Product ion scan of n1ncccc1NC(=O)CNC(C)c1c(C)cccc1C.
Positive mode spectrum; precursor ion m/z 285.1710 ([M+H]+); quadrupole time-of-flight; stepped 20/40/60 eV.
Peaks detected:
strong (>30%): 133.1018 [C10H13+] 105.0709 [C8H9+]
medium (5-30%): 131.0880 [C10H11+] 153.0780 [C6H9N4O+] 78.0346 114.0362 115.0525 93.0718 [C7H9+] 77.0379 [C6H5+] 134.1092 [C10H14+] 96.0567 [C4H6N3+] 108.0570 [C5H6N3+] 116.0616 [C9H8+]
